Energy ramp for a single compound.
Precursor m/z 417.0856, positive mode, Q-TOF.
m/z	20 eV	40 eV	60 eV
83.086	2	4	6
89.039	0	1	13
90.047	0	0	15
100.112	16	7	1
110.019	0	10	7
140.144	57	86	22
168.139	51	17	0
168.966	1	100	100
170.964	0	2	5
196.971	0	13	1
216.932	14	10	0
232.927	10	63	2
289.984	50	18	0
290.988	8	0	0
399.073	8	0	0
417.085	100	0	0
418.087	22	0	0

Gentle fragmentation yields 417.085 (C17H26BrN2O3S+) as the main ion, while stronger fragmentation makes 168.966 (C7H6Br+) the main ion.
So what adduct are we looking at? [M+H]+. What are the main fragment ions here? 289.984 C10H13BrNO2S+, 232.927 C7H6BrO2S+, 216.932 C7H6BrOS+, 168.966 C7H6Br+, 168.139 C10H18NO+, 140.144 C9H18N+, 100.112 C6H14N+, 90.047 C7H6+. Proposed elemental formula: C17H25BrN2O3S. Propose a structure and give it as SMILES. Cc1cc(Br)ccc1S(=O)(=O)NC(C)(C)C(=O)NCC1CCCC1. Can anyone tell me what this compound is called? 2-(4-bromo-2-methylbenzenesulfonamido)-N-(cyclopentylmethyl)-2-methylpropanamide.
